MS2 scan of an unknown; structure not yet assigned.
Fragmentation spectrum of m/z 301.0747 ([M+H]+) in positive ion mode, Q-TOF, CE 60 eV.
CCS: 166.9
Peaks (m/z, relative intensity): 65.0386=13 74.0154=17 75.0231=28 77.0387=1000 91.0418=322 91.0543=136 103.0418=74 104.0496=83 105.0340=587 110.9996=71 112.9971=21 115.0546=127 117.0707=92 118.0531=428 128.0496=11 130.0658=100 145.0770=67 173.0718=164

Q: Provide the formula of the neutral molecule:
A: C16H13ClN2O2
Q: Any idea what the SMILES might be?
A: CC(Oc1ccccc1Cl)c1nnc(-c2ccccc2)o1
